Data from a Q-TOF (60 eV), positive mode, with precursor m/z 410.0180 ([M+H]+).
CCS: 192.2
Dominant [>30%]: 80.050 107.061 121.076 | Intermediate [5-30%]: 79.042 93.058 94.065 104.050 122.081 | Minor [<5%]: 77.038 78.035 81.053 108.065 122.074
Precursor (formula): C16H17BrN3O3S+. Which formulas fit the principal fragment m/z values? 121.076 C7H9N2+; 107.061 C6H7N2+; 94.065 C6H8N+; 80.050 C5H6N+; 79.042 C5H5N+. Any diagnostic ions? 77.038 = phenyl. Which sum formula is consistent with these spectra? C16H16BrN3O3S. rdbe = 10. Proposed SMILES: CN(Cc1ccncc1)S(=O)(=O)c1cc2c(cc1Br)CCC(=O)N2.
